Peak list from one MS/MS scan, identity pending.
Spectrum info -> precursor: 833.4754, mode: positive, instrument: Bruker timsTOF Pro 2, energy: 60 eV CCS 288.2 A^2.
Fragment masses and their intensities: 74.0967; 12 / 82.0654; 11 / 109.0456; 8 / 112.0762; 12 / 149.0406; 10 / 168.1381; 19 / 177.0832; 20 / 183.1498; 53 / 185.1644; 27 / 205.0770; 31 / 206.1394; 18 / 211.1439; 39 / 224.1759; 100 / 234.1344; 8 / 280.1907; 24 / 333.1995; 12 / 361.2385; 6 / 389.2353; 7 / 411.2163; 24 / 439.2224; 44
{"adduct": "[2M+H]+", "formula": "C21H29FN6O2", "smiles": "Cc1nnnn1C(Cc1ccc(F)cc1)C(=O)N1CCC(C(=O)N(C)C(C)C)CC1"}
